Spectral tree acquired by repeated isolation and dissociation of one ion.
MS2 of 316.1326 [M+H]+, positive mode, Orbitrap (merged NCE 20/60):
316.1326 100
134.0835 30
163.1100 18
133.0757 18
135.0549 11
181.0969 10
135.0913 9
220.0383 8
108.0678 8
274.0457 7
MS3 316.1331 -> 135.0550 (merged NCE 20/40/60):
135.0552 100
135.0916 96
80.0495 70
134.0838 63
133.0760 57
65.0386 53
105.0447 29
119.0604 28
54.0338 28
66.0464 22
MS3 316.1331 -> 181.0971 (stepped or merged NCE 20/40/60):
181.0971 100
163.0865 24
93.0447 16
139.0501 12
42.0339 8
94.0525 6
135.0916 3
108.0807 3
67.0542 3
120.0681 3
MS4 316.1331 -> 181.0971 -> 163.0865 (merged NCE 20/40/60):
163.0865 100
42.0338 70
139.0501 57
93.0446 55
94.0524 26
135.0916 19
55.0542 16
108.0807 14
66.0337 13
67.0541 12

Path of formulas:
C13H22N3O4S+ -(C6H15NO3S)-> C7H7N2O+
C13H22N3O4S+ -(C4H9NO2S)-> C9H13N2O2+ -(H2O)-> C9H11N2O+
Question: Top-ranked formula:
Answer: C13H21N3O4S
Question: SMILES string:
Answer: CCCS(=O)(=O)N1CCCC(c2nc(C(=O)O)c(C)[nH]2)C1
Question: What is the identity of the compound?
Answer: 4-methyl-2-[1-(propane-1-sulfonyl)piperidin-3-yl]-1H-imidazole-5-carboxylic acid
